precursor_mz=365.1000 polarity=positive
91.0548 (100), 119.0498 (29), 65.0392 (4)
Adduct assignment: [M+H]+
Based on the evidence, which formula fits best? C17H20N2O3S2
Translate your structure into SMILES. Cc1cccc(C(=O)N2CCCN(S(=O)(=O)c3cccs3)CC2)c1
Instrument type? Bruker timsTOF Pro 2
Which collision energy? 60 eV
CCS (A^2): 178.5
